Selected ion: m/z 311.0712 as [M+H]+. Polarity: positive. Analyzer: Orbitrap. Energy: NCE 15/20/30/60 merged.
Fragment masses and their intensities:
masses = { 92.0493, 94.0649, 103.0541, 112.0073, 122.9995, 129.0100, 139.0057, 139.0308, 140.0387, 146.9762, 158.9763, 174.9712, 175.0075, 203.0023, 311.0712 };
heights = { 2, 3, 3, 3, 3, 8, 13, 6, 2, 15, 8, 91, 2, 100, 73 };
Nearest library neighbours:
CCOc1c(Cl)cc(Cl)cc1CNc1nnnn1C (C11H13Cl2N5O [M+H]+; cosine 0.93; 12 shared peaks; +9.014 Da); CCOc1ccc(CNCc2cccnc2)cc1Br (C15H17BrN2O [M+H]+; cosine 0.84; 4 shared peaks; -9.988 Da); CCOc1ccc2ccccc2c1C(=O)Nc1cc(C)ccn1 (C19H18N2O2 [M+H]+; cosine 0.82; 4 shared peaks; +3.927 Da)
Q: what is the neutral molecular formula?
C15H16Cl2N2O
Identify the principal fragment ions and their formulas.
203.0023 C9H9Cl2O+, 174.9712 C7H5Cl2O+, 146.9762 C6H5Cl2+
Give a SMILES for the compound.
CCOc1c(Cl)cc(Cl)cc1CNCc1cccnc1
Molecule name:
N-(3,5-dichloro-2-ethoxybenzyl)-N-(3-pyridinylmethyl)amine
